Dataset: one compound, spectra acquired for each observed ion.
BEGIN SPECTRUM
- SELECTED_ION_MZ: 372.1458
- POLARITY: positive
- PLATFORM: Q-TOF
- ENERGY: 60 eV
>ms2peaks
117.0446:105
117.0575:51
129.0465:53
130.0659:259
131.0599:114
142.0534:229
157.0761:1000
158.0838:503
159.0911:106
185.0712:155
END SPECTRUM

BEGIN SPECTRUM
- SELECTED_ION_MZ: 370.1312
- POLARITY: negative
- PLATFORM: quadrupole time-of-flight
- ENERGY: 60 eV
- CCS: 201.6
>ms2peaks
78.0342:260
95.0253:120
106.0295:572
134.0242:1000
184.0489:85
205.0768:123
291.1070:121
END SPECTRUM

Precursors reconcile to 371.1385 from 372.1458 as [M+H]+; 371.1385 from 370.1312 as [M-H]-.
formula: C21H17N5O2
fragments: from the [M-H]- precursor, 134.0242 C7H4NO2-; 106.0295 C6H4NO-; 95.0253 C4H3N2O-; 78.0342 C5H4N-
smiles: Cc1nc2ccc(C(=O)Nc3ccc(Oc4cnccn4)cc3)cc2nc1C
